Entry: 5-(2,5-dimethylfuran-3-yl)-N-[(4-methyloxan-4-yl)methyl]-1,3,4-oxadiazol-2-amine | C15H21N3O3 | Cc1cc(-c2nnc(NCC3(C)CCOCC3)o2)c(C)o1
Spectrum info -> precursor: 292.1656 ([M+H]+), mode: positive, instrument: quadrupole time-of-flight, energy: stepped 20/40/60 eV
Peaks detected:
strong (>30%): 110.0603 121.0526 292.1662
medium (5-30%): 95.0857 113.0965 120.0448 137.0714 163.0507 180.0775 192.0775
weak (<5%): 67.0543 78.0338 106.0292 162.0671 274.1557
